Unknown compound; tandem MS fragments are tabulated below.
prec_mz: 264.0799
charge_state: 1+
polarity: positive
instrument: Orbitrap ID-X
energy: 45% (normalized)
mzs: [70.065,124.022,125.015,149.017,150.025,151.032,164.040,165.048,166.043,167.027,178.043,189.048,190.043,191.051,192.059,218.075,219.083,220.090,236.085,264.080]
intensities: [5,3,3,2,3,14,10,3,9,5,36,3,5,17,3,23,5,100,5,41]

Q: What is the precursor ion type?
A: [M+H]+
Q: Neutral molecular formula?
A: C12H13N3O2S
Q: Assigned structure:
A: Cc1cc2c(N3CCCC3C(=O)O)ncnc2s1
Q: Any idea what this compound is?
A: 1-{6-methylthieno[2,3-d]pyrimidin-4-yl}pyrrolidine-2-carboxylic acid
